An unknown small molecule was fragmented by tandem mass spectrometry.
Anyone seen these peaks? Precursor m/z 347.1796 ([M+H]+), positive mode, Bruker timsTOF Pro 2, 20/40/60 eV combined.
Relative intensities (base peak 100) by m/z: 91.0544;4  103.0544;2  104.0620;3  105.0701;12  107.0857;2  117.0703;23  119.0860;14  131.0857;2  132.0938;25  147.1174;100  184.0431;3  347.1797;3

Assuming [M+H]+, subtracting the adduct gives 347.1796 - 1.0073 = 346.1723 Da for the neutral.
formula_candidates=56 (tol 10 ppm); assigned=C19H26N2O2S; error=+2.4 ppm; rdbe=8
So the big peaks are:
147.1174 C11H15+, loss of C8H12N2O2S
132.0938 C10H12+, loss of C9H15N2O2S
119.0860 C9H11+, loss of C10H16N2O2S
117.0703 C9H9+, loss of C10H18N2O2S
105.0701 C8H9+, loss of C11H18N2O2S
104.0620 C8H8+, loss of C11H19N2O2S
91.0544 C7H7+, loss of C12H20N2O2S; benzyl/tropylium
Taken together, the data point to CC(NCc1ccc(C(C)(C)C)cc1)c1cccc(S(N)(=O)=O)c1 (C19H26N2O2S).
